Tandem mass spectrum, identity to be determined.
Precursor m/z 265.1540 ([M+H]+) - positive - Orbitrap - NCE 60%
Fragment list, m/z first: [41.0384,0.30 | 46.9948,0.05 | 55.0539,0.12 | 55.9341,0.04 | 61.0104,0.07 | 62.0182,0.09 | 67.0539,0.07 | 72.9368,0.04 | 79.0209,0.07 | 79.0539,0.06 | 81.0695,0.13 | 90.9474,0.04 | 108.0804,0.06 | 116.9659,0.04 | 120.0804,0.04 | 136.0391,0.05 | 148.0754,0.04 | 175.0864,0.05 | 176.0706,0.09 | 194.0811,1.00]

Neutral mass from [M+H]+: 265.1540 - 1.0073 = 264.1467 Da.
For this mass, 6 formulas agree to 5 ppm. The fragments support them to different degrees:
C12H22F2N2S -1.7 ppm, 79%
C14H20N2O3 -2.5 ppm, 82%
C7H17FN8O2 +3.3 ppm, 39%
The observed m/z 176.0706 matches C10H10NO2+, which is contained in C14H20N2O3 and absent from C12H22F2N2S.
Top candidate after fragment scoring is C14H20N2O3 at -2.5 ppm with RDBE 6.
Annotated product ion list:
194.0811 C10H12NO3+, loss of C4H9N
176.0706 C10H10NO2+, loss of C4H11NO
175.0864 C10H11N2O+, loss of C4H10O2
136.0391 C7H6NO2+, loss of C7H15NO
108.0804 C7H10N+, loss of C7H11NO3
55.0539 C4H7+, loss of C10H14N2O3
41.0384 C3H5+, loss of C11H16N2O3
These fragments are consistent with 1-cyclopropyl-N-(1-hydroxy-2-methylpropan-2-yl)-6-methyl-4-oxo-1,4-dihydropyridine-3-carboxamide, C14H20N2O3 (c1(C)cc(=O)c(C(=O)NC(C)(C)CO)cn1C1CC1).
